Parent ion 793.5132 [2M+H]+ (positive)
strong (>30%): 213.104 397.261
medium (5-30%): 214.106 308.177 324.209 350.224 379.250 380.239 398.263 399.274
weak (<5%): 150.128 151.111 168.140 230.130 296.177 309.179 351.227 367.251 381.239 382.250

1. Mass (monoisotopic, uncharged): 396.2525
2. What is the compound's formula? C23H32N4O2
3. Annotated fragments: 397.261 C23H33N4O2+; 379.250 C23H31N4O+; 350.224 C22H28N3O+; 324.209 C20H26N3O+; 308.177 C19H22N3O+; 213.104 C13H13N2O+
4. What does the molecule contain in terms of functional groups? amide, primary amine, benzene ring, piperidine, pyrazole
5. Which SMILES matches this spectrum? Cc1cc(C)cc(-n2nc(C(=O)N3CCCC(C4CC(N)CCO4)C3)cc2C)c1
6. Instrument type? Bruker timsTOF Pro 2
7. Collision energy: 60 eV
8. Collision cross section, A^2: 272.2
